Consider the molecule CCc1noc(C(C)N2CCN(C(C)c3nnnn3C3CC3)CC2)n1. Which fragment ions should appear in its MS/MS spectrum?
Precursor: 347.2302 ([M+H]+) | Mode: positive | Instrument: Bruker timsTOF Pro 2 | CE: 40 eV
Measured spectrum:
{"peaks": [
  {"mass": 96.0814, "h": 38},
  {"mass": 97.0769, "h": 26},
  {"mass": 112.1001, "h": 61},
  {"mass": 139.1239, "h": 1000},
  {"mass": 237.1718, "h": 98}
]}
